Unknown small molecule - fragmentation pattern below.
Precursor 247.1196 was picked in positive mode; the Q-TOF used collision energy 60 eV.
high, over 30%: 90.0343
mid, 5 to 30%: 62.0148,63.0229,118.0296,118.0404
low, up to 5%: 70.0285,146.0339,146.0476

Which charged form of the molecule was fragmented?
[M+H]+
Uncharged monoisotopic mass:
246.1117
Ion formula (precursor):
C12H15N4O2+
Major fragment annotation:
146.0339 C7H4N3O+; 118.0404 C6H4N3+; 90.0343 C6H4N+
Peak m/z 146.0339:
C7H4N3O+
Single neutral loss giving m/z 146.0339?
C5H11NO
Q: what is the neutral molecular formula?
C12H14N4O2
Rings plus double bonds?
8
Functional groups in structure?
amide, benzene ring, morpholine
SMILES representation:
CC1COCCN1C(=O)c1ccc2[nH]nnc2c1
